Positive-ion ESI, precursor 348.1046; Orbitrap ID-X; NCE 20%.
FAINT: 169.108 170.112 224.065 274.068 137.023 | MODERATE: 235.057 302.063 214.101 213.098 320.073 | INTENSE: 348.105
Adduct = [M+H]+
Formula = C18H15F2NO4
Class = Neoflavonoids
Smiles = CCOC(=O)C1=C(N)Oc2cc(O)ccc2C1c1ccc(F)cc1F
